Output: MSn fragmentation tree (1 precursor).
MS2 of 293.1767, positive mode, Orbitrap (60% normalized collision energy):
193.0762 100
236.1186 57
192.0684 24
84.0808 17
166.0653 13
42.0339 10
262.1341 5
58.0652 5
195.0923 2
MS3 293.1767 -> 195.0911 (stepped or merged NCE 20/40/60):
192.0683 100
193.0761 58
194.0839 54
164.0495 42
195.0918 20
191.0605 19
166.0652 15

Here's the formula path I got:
C18H21N4+ -(C5H10N2)-> C13H11N2+
Q: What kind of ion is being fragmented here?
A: [M+H]+
Q: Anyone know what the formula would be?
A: C18H20N4
Q: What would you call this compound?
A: Deschloroclozapine
Q: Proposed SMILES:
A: N1=C(N2CCN(C)CC2)c2ccccc2Nc2ccccc21
